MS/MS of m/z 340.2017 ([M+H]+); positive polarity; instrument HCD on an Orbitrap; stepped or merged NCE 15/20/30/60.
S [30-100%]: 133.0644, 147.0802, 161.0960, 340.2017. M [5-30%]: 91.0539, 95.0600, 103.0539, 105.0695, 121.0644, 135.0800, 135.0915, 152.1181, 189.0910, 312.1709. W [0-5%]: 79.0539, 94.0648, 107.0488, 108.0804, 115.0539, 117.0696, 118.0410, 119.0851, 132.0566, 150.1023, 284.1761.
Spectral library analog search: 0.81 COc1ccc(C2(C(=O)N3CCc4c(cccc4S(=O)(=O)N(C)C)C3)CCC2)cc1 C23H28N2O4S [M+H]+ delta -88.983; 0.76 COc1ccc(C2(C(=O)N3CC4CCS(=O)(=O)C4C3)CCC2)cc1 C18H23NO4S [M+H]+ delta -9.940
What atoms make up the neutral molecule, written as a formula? C20H25N3O2
Looking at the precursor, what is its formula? C20H26N3O2+
Proposed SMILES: COc1ccc(C2(C(=O)N3CCC(c4cnn(C)c4)C3)CCC2)cc1
